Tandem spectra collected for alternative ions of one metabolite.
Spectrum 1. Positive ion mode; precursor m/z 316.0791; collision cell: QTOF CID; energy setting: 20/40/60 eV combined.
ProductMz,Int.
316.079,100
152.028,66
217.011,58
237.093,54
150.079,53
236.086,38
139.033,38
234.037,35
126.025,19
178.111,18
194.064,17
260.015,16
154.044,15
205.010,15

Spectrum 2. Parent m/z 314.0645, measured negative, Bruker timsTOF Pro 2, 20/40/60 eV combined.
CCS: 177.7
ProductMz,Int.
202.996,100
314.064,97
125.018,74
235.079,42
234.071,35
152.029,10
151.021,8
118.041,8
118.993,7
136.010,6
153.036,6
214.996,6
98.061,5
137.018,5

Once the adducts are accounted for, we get 315.0718 from 316.0791 as [M+H]+; 315.0718 from 314.0645 as [M-H]-.
Formula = C12H17N3O3S2
Fragments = from the [M+H]+ precursor, 217.011 C7H9N2O2S2+, 154.044 C6H8N3S+, 152.028 C6H6N3S+, 139.033 C6H7N2S+, 126.025 C5H6N2S+
Smiles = CS(=O)(=O)Nc1nc2c(s1)CN(C(=O)CC1CC1)CC2
